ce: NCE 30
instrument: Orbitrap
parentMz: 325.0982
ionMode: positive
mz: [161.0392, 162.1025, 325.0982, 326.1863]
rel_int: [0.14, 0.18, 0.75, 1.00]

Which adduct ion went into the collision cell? [M+Na]+
Anyone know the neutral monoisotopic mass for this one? 302.1089
Which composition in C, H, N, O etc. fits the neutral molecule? C16H18N2O2S
Structure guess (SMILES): CCc1ccc(C(C)=NNC(=O)C(O)c2ccccc2)s1
